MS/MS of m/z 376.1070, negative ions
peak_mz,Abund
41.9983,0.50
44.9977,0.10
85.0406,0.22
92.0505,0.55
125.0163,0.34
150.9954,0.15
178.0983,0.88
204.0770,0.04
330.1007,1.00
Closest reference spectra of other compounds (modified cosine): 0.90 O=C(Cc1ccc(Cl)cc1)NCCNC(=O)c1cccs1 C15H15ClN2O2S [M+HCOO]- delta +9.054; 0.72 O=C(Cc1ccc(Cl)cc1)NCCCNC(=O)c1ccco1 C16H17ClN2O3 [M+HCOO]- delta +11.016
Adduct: [M+HCOO]-
What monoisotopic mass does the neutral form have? 331.1088
Formula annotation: C17H18ClN3O2
Give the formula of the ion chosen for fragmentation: C18H19ClN3O4-
Characteristic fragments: 41.9983 = cyanate
Structural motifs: amide; benzene ring; pyridine; aryl chloride
Inferred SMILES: c1cc(CC(=O)NCCNC(=O)c2ccc(C)nc2)ccc1Cl
MS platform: Orbitrap ID-X, MSn scans merged into one pseudo-MS2
CE: NCE 15/20/40/60 merged
